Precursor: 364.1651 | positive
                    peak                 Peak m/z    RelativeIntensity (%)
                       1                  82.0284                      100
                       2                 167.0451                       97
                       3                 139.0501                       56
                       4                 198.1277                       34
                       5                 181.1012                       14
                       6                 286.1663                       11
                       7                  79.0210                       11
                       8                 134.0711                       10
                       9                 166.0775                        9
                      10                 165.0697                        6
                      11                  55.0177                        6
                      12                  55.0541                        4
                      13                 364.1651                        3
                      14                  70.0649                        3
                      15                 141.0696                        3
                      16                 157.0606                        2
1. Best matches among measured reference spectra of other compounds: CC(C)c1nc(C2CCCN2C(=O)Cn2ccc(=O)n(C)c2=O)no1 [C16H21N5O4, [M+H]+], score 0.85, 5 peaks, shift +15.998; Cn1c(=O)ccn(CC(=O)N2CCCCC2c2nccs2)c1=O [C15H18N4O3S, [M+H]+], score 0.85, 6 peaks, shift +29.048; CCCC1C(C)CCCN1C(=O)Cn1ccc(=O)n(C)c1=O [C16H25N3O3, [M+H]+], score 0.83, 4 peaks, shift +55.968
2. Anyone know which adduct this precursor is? [M+H]+
3. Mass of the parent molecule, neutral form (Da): 363.1583
4. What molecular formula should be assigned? C21H21N3O3
5. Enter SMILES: Cn1c(=O)ccn(CC(=O)N2CCCC2c2cccc3ccccc23)c1=O
6. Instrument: Orbitrap ID-X
7. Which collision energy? stepped or merged NCE 20/30/60
